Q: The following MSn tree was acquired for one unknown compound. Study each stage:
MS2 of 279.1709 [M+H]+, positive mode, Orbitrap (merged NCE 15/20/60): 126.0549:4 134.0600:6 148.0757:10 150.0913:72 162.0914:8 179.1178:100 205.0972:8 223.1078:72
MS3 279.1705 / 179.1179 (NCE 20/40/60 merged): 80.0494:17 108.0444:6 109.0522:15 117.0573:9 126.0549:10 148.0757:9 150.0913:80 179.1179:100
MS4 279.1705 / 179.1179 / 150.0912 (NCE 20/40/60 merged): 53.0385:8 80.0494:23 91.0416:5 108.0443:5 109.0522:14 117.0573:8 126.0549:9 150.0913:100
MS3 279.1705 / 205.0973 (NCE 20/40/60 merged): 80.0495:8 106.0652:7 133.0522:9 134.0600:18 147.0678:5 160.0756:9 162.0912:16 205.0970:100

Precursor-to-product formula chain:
C15H23N2O3+, minus C5H8O2 gives C10H15N2O+, minus CH3N gives C9H12NO+
C15H23N2O3+, minus C4H10O gives C11H13N2O2+
Proposed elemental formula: C15H22N2O3. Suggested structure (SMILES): CC(C)(C)OC(=O)N1CCCC(c2cccc(=O)[nH]2)C1.
